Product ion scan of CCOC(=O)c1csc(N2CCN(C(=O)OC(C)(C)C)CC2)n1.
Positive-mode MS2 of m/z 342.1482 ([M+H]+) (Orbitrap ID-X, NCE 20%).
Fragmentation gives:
# big peaks
286.0853 [C11H16N3O4S+]
# mid-size peaks
214.0641 [C8H12N3O2S+],242.0955 [C10H16N3O2S+],258.0539 [C9H12N3O4S+]
# small peaks
57.0697 [C4H9+]
